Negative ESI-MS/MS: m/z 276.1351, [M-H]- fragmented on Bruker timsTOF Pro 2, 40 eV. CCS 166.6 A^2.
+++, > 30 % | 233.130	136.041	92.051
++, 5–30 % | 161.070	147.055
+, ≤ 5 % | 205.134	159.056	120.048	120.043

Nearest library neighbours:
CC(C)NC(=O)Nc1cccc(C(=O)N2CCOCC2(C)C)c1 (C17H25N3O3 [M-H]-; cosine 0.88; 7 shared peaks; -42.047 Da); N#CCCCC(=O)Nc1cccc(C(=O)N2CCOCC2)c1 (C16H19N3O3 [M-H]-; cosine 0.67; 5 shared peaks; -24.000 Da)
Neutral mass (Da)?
277.1426
Based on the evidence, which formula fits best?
C14H19N3O3
Assign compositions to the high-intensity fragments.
233.130 C13H17N2O2-, 205.134 C12H17N2O-, 161.070 C9H9N2O-, 147.055 C8H7N2O-, 92.051 C6H6N-
NEUTRAL_LOSSES:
CHNO (isocyanic acid) to 233.130
Any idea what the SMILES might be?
CC1(C)COCCN1C(=O)c1cccc(NC(N)=O)c1
Name:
[3-(3,3-dimethylmorpholine-4-carbonyl)phenyl]urea
